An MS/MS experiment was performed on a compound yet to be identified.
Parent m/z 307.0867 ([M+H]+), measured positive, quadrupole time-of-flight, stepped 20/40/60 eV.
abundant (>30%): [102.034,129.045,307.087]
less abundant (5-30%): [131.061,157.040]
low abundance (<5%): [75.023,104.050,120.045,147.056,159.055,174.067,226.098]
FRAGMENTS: 226.098 C13H12N3O+; 157.040 C9H5N2O+; 131.061 C8H7N2+; 129.045 C8H5N2+
FORMULA: C13H14N4O3S
RDBE: 9
SMILES: C(=O)(c1cnc2ccccc2n1)N1CCC(S(N)(=O)=O)C1
